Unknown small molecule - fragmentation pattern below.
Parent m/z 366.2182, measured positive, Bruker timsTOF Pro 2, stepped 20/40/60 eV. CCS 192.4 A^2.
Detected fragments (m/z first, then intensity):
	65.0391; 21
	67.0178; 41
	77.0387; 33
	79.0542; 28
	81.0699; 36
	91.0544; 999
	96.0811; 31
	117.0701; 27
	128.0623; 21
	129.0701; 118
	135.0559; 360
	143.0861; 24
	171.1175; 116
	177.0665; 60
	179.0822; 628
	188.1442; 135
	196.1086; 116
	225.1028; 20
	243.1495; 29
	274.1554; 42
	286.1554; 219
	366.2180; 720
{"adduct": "[M+H-H2O]+", "neutral_mass": "383.2209", "formula": "C22H29N3O3", "rdbe": "10", "groups": "amide, alcohol, benzene ring, pyrazole", "smiles": "CC1Cc2c(C(=O)N(Cc3ccccc3)CC3(O)CCCC3)n[nH]c2C(C)O1"}
